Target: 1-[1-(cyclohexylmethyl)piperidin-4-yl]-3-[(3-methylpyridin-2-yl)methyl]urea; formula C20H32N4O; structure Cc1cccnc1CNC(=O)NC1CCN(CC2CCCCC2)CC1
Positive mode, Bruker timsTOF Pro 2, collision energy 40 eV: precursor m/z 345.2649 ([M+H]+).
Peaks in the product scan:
84.082 : 0.04
97.102 : 0.05
98.097 : 0.03
106.066 : 0.26
123.093 : 0.11
127.088 : 0.12
149.072 : 0.24
180.175 : 0.10
223.181 : 1.00
